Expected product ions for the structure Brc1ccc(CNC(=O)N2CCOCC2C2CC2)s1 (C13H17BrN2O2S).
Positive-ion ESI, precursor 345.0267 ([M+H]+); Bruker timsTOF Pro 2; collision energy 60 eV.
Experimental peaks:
69.987 9
70.029 5 C3H4NO+
82.066 5 C5H8N+
86.060 5 C4H8NO+
94.995 16 C5H3S+
96.003 100 C5H4S+
96.081 4 C6H10N+
124.075 18 C7H10NO+
138.000 5 C6H4NOS+
174.922 58 C5H4BrS+
Ion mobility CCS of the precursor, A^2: 170.1
